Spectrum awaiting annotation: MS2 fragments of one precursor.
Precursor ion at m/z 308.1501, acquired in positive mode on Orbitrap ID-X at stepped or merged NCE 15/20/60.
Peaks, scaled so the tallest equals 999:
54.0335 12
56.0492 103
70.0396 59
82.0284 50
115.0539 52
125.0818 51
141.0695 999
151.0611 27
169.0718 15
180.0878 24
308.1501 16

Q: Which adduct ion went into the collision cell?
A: [M+H]+
Q: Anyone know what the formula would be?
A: C17H17N5O
Q: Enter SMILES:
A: O=C(NCc1cccc2ccccc12)N1CC(n2nccn2)C1
